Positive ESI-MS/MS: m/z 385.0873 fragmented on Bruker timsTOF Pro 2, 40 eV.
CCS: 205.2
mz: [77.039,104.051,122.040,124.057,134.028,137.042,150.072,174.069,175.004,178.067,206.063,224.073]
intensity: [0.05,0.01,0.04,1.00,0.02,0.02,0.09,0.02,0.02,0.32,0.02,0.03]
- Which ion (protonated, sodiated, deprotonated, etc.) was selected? [M+H]+
- So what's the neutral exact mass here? 384.0791
- Precursor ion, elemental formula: C16H18FN2O6S+
- Identify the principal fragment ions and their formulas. 178.067 C10H9FNO+, 150.072 C9H9FN+, 124.057 C7H7FN+
- Annotate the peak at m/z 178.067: C10H9FNO+
- Precursor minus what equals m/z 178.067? C6H9NO5S
- Write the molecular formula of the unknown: C16H17FN2O6S
- RDB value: 9
- Which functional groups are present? carboxylic acid, amide, lactam, benzene ring, aryl fluoride
- Resolved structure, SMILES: O=C1CC(C(=O)N2CCS(=O)(=O)CC2C(=O)O)CN1c1ccccc1F
